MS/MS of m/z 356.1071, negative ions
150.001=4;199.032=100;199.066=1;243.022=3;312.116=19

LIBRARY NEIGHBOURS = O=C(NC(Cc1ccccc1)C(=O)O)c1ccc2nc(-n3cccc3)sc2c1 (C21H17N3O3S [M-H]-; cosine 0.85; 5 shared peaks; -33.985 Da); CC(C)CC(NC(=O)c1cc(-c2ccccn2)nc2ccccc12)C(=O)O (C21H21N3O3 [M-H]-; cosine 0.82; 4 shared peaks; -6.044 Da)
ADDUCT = [M-H]-
NEUTRAL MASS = 357.1147
CANDIDATE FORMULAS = C18H19N3O3S (-0.9 ppm), C19H12FN7 (+1.6 ppm), C18H17ClFN5 (-3.6 ppm); 43 CHNOPSFCl formulas within 5 ppm
FORMULA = C18H19N3O3S
SMILES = CCC(C)C(NC(=O)c1ccc2nc(-n3cccc3)sc2c1)C(=O)O
NAME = N-{[2-(1H-Pyrrol-1-yl)-1,3-benzothiazol-6-yl]carbonyl}-L-isoleucine
INSTRUMENT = Orbitrap ID-X
COLLISION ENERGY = 30% (normalized)
